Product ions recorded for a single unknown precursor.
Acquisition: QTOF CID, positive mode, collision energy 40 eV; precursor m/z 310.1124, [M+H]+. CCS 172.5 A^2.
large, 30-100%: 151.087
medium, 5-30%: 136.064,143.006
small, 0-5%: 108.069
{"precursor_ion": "C15H18ClFN3O+", "formula": "C15H17ClFN3O", "groups": "amide; benzene ring; pyrazole; aryl fluoride; aryl chloride", "smiles": "CC(C)c1cc(C(=O)NCc2c(F)cccc2Cl)nn1C"}
